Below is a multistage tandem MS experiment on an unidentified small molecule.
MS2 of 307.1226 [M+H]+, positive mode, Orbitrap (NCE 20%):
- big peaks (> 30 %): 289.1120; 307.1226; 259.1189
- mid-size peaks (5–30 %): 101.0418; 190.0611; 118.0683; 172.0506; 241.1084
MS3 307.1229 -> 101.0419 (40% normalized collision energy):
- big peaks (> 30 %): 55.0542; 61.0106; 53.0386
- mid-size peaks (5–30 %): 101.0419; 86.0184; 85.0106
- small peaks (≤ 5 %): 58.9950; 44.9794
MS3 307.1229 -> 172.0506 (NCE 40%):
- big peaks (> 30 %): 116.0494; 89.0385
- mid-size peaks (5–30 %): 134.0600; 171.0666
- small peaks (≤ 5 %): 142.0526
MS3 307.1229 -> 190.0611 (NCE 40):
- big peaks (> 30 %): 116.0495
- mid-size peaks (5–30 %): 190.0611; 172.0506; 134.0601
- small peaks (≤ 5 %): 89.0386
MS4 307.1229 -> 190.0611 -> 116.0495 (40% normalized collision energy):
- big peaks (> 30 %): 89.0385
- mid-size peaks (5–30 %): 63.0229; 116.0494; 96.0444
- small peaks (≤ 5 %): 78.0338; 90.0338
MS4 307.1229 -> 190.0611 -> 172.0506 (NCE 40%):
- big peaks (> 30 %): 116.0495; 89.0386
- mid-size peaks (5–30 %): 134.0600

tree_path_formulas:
C14H19N4O2S+ -(C9H10N4O2)-> C5H9S+
C14H19N4O2S+ -(C5H13NOS)-> C9H6N3O+
Write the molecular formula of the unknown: C14H18N4O2S
Candidate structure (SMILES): CSCCC(CO)NC(=O)c1cc(-c2ccccn2)n[nH]1
